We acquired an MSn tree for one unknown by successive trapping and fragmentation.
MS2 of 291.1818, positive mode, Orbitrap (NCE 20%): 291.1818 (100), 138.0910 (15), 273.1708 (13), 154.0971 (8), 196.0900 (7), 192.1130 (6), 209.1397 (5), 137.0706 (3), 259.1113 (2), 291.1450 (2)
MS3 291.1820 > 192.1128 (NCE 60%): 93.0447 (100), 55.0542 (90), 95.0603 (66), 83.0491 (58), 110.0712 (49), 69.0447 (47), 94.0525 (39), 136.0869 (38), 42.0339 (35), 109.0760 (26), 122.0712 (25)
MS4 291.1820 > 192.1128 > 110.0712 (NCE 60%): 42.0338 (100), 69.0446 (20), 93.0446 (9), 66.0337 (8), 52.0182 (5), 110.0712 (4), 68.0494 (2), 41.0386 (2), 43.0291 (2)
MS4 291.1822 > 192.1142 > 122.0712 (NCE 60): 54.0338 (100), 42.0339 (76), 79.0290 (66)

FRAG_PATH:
C15H23N4O2+ -(C5H9NO)-> C10H14N3O+ -(C5H6O)-> C5H8N3+
C15H23N4O2+ -(C5H9NO)-> C10H14N3O+ -(C4H6O)-> C6H8N3+
1. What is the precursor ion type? [M+H]+
2. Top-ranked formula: C15H22N4O2
3. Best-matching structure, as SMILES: Cc1nccc(NC2COCCC2NC(=O)C2CC2C)n1
4. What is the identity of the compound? 2-methyl-N-[(3S,4S)-3-[(2-methylpyrimidin-4-yl)amino]oxan-4-yl]cyclopropane-1-carboxamide
